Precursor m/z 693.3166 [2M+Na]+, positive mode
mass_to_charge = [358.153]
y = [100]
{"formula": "C20H21N3O2", "fragments": "358.153 C20H21N3NaO2+", "instrument": "Bruker timsTOF Pro 2", "collision_energy": "40 eV", "ccs": "261.5"}
